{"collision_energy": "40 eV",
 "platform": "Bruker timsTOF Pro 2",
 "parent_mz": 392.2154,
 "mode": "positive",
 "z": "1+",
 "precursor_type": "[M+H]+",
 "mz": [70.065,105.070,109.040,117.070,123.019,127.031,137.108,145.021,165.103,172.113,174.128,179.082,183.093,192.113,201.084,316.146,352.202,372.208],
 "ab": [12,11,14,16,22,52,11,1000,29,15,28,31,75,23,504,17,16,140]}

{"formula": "C21H27F2N3O2", "smiles": "CC(C)Cn1ncc(C(=O)N2CCC(c3ccccc3)C(CO)C2)c1C(F)F"}
